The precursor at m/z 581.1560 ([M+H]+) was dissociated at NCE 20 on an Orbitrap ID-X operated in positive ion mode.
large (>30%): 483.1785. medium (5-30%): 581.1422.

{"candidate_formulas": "C23H26FN6O9P (+0.7 ppm), C20H39Cl2N4O5PS2 (+1.8 ppm), C36H30ClFS2 (+4.4 ppm); 422 CHNOPSFCl formulas within 5 ppm", "formula": "C23H26FN6O9P", "fragments": "483.1785 C23H24FN6O5+", "rdbe": "14", "class": "Aniline and substituted anilines", "groups": "lactam, methoxy, aniline nitrogen, phosphate, benzene ring, pyridine, pyrimidine", "name": "Fostamatinib", "smiles": "COc1cc(Nc2ncc(F)c(Nc3ccc4c(n3)N(COP(=O)(O)O)C(=O)C(C)(C)O4)n2)cc(OC)c1OC"}
